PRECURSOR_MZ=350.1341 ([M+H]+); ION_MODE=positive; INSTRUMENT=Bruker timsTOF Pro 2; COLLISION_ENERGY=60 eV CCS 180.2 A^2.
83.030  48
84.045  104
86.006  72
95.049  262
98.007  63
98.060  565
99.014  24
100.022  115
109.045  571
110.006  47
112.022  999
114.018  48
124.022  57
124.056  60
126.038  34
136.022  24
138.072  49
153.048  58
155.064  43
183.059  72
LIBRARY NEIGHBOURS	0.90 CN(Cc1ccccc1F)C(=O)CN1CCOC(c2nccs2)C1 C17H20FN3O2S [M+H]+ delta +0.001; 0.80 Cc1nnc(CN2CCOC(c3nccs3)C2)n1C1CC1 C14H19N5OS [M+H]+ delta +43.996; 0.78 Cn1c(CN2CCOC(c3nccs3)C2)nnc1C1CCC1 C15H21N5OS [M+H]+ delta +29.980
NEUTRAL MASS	349.1260
CANDIDATE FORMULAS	C11H26Cl2FN5S (-0.5 ppm), C17H20FN3O2S (+2.3 ppm), C13H26ClF2NO3S (-6.2 ppm), C22H20FNS (-9.2 ppm), C13H16FN9S (+10.0 ppm); 76 CHNOPSFCl formulas within 10 ppm
FORMULA	C17H20FN3O2S
SMILES	CN(Cc1cccc(F)c1)C(=O)CN1CCOC(c2nccs2)C1
